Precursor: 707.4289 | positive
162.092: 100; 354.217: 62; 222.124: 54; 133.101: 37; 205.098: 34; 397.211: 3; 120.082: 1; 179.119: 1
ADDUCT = [2M+H]+
FORMULA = C21H27N3O2
FRAGMENTS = 354.217 C21H28N3O2+; 222.124 C11H16N3O2+; 205.098 C11H13N2O2+; 162.092 C10H12NO+; 133.101 C10H13+
GROUPS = amide, urea, benzene ring
SMILES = CC(NC(=O)NC(C)c1cccc(NC(C)=O)c1)c1cc(C)ccc1C
INSTRUMENT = Bruker timsTOF Pro 2
COLLISION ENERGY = stepped 20/40/60 eV
CCS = 263.3
